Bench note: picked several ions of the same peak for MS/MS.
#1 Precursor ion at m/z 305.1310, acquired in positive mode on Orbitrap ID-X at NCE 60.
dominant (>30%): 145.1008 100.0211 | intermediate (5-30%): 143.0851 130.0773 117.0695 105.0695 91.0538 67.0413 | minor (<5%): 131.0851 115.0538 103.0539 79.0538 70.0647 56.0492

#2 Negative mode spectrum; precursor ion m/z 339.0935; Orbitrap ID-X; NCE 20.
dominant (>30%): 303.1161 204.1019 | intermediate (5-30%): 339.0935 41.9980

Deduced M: 304.1237 from 305.1310 as [M+H]+; 304.1241 from 339.0935 as [M+Cl]-.
FORMULA: C16H20N2O2S
FRAGMENTS: from the [M+Cl]- precursor, 303.1161 C16H19N2O2S-, 41.9980 CNO-
SMILES: CC(O)(CCc1ccccc1)CNC(=O)Nc1cccs1
